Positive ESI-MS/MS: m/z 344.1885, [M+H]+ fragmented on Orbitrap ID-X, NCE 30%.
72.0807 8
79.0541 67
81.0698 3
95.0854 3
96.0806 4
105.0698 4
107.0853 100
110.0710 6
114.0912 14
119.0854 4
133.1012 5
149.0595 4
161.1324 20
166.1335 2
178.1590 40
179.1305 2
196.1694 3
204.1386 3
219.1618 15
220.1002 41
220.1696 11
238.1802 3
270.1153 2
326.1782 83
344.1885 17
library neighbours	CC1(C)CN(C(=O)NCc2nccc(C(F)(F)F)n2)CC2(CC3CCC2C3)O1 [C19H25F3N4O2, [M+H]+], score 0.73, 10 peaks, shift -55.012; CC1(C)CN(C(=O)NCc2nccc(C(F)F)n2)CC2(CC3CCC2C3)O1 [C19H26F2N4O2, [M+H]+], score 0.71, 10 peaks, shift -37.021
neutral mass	343.1817
formula	C17H29NO4S
precursor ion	C17H30NO4S+
smiles	CC(C)S(=O)(=O)CC(=O)N1CC(C)(C)OC2(CC3CCC2C3)C1
